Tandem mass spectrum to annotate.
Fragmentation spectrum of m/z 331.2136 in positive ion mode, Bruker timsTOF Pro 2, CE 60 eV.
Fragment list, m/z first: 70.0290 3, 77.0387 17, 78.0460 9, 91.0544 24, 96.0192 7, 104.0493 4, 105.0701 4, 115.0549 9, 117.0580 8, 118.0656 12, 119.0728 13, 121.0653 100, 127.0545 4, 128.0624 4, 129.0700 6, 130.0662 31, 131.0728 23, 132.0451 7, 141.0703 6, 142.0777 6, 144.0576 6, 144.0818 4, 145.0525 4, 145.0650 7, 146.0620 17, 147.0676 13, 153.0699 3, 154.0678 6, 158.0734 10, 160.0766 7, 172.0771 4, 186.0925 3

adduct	[M+H]+
formula	C18H26N4O2
smiles	C(c1ccc(OC)cc1)C(C)CNC(=O)c1cn(C(C)(C)C)nn1
